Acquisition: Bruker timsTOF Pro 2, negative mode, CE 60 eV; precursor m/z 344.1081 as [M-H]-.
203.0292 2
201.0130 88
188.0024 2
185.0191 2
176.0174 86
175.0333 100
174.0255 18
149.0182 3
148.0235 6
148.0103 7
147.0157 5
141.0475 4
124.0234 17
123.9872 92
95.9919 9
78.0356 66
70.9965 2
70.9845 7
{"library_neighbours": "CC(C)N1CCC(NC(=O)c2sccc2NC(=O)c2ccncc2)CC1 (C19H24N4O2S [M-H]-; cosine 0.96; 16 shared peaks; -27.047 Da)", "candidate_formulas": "C17H19N3O3S (+1.9 ppm), C22H16FNO2 (-3.3 ppm), C13H18F2N5O2P (-3.6 ppm), C13H23F3NO2PS (+4.2 ppm), C13H25ClFNO4S (-6.7 ppm); 72 CHNOPSFCl formulas within 10 ppm", "formula": "C17H19N3O3S", "smiles": "c1(C(=O)NCC2CCCCO2)sccc1NC(=O)c1ccncc1"}
